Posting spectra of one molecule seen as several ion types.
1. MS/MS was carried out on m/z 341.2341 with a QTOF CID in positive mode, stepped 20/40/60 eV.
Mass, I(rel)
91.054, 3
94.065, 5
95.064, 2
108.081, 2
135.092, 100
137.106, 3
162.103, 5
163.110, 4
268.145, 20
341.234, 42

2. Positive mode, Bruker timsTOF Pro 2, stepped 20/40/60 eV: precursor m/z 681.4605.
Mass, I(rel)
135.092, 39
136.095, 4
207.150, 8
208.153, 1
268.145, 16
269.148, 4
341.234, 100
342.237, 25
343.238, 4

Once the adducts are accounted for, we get 340.2268 from 341.2341 as [M+H]+; 340.2266 from 681.4605 as [2M+H]+.
Identify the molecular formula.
C20H28N4O
MS2 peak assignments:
from the [M+H]+ precursor, 268.145 C16H18N3O+, 162.103 C9H12N3+, 135.092 C8H11N2+, 94.065 C6H8N+, 91.054 C7H7+
Any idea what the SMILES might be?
CCN(CC)C(=O)c1ccc(CNC2CCCc3c2cnn3C)cc1
